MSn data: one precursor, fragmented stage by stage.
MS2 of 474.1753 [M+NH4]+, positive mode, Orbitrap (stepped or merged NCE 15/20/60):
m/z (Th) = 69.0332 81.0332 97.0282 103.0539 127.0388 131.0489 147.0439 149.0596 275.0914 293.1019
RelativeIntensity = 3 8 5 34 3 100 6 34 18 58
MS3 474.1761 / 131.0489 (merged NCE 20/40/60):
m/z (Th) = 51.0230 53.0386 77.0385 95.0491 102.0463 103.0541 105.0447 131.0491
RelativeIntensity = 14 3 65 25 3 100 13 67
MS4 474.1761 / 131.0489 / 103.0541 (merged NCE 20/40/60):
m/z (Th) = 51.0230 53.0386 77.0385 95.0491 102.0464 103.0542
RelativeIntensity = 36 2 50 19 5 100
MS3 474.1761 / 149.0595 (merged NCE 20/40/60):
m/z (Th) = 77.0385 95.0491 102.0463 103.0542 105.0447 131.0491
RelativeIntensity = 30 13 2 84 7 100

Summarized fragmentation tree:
C24H28NO9+, minus C15H21NO8 gives C9H7O+, minus CO gives C8H7+
C24H28NO9+, minus C15H19NO7 gives C9H9O2+
Formula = C24H24O9
Class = Cinnamic acid esters
Smiles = O1C(COC(=O)C=Cc2ccc(O)cc2)C(O)C(O)C(O)C1OC(=O)C=Cc1ccccc1
